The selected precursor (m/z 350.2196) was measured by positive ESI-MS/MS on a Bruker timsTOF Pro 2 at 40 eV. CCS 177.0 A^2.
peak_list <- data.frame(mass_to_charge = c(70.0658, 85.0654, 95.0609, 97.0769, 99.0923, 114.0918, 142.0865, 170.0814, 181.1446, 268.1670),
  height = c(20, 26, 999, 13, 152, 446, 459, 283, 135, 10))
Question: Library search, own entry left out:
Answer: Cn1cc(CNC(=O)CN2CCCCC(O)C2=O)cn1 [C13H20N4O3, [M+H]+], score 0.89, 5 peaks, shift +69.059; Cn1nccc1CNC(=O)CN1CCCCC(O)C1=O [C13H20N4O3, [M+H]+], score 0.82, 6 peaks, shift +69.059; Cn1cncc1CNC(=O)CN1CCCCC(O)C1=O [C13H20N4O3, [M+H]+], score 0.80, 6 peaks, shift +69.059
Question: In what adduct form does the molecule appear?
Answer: [M+H]+
Question: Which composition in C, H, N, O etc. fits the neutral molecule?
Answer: C17H27N5O3
Question: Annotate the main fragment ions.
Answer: 142.0865 C7H12NO2+, 114.0918 C6H12NO+, 95.0609 C5H7N2+
Question: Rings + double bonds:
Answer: 7
Question: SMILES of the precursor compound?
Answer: Cn1ccnc1CN1CCN(C(=O)CN2CCCCC(O)C2=O)CC1
Question: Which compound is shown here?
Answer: 3-hydroxy-1-(2-{4-[(1-methyl-1H-imidazol-2-yl)methyl]piperazin-1-yl}-2-oxoethyl)azepan-2-one
